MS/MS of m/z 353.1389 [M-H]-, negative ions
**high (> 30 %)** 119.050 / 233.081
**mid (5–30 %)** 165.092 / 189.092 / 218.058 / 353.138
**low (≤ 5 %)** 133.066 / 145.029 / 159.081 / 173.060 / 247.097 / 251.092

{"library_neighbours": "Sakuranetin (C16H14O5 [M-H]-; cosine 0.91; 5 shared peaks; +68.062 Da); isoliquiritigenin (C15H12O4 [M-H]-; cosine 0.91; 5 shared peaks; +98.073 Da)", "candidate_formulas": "C19H24F2O2S (-0.9 ppm), C21H22O5 (-1.5 ppm), C11H24Cl2N8O (+3.3 ppm), C16H25F3O3S (-4.2 ppm); 35 CHNOPSFCl formulas within 5 ppm", "formula": "C21H22O5", "precursor_ion": "C21H21O5-", "fragments": "233.081 C13H13O4-; 218.058 C12H10O4-; 189.092 C12H13O2-; 165.092 C10H13O2-; 119.050 C8H7O-", "class": "Flavans", "np_class": "Shikimates and Phenylpropanoids; Flavonoids; Flavanones", "smiles": "O1c2c(CC=C(C)C)c(O)cc(OC)c2C(=O)CC1c1ccc(O)cc1", "name": "Isoxanthohumol(Sophora)", "instrument": "Orbitrap ID-X", "collision_energy": "NCE 30%"}
